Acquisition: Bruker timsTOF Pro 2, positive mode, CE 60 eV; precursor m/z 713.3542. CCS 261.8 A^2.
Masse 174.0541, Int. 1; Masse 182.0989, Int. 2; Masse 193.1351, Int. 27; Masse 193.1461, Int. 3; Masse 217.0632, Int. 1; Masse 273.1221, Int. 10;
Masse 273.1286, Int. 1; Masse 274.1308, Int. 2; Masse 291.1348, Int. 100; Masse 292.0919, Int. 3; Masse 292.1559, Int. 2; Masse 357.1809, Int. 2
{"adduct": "[2M+H]+", "formula": "C20H24N2O4", "fragments": "291.1348 C15H19N2O4+, 273.1221 C15H17N2O3+, 193.1351 C11H17N2O+", "smiles": "CC(C)CNC(=O)c1ccc(NC(=O)C2C3C=CC(C3)C2C(=O)O)cc1"}
